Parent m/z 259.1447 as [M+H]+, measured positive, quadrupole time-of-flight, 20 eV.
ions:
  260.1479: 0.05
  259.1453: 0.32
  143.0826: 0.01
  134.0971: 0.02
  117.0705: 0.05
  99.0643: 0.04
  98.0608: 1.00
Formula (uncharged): C15H18N2O2
Which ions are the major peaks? 117.0705 C9H9+, 98.0608 C5H8NO+
Structural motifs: amide; lactam; benzene ring
Deduced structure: C1c2ccccc2CC1NC(=O)C1CCC(=O)N1C
